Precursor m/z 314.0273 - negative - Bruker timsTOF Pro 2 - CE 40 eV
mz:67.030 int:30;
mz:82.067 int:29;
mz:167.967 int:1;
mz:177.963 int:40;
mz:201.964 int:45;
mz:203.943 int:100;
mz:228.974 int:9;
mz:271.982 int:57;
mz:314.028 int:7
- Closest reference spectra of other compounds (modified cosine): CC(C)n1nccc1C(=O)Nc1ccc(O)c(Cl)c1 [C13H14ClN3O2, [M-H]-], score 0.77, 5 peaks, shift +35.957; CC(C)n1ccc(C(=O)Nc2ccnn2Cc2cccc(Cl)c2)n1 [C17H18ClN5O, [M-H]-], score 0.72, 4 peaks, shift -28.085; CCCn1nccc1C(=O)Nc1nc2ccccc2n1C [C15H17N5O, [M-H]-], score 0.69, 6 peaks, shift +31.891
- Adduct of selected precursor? [M-H]-
- Neutral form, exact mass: 315.0341
- Formula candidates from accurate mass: C13H12Cl2FN3O (+1.4 ppm), C14H9F4NOS (+1.5 ppm), C14H7ClFN5O (+7.2 ppm), C10H12ClF2NO6 (+7.8 ppm); 75 CHNOPSFCl formulas within 10 ppm
- Based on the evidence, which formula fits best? C13H12Cl2FN3O
- Precursor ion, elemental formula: C13H11Cl2FN3O-
- Annotated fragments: 271.982 C10H5Cl2FN3O-; 203.943 C7HCl2FNO-; 177.963 C6H3Cl2FN-; 67.030 C3H3N2-
- What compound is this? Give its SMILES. CC(C)n1nccc1C(=O)Nc1cc(Cl)c(F)c(Cl)c1
